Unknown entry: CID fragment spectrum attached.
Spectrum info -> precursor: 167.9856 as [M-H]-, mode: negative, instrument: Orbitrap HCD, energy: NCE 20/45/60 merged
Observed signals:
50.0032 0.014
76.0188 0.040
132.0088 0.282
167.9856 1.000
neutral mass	168.9931
precursor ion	C7H3ClNO2-
fragments	132.0088 C7H2NO2-
neutral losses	ClH (hydrogen chloride) to 132.0088
formula	C7H4ClNO2
rdbe	6
class	Benzoxazolones
groups	benzene ring; aryl chloride
smiles	O=c1[nH]c2cc(Cl)ccc2o1
name	chlorzoxazone
